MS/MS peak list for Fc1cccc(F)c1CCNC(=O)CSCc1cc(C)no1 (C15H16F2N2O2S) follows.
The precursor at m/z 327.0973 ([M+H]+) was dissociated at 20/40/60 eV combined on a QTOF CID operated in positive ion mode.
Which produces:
# m/z intensidad asignación
96.044 20 C5H6NO+
98.060 7 C5H8NO+
101.039 26 C8H5+
121.045 24 C8H6F+
128.017 11 C5H6NOS+
141.052 100 C8H7F2+
158.078 73 C8H10F2N+
327.098 24 C15H17F2N2O2S+
Ion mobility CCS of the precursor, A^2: 168.4
